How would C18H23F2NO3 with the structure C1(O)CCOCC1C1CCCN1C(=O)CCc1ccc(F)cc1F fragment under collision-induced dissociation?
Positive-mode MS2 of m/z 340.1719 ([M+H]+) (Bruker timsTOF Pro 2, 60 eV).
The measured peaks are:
- large: 70.0662	121.0454	127.0363	141.0522
- medium: 79.0553	91.0545	101.0393	108.0815	110.0968	120.0817	124.1132	134.0974	136.1125	154.1235
- small: 82.0666	84.0818	94.0659	95.0737	109.0894	121.0885
Collision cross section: 171.5
